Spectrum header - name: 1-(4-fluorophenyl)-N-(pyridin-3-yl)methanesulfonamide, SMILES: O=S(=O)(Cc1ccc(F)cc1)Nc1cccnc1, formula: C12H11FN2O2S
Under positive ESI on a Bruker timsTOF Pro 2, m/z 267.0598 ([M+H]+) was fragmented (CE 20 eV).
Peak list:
94.0528	4	C5H6N2+
109.0452	20	C7H6F+
183.0922	10
203.0987	100
267.0600	11	C12H12FN2O2S+
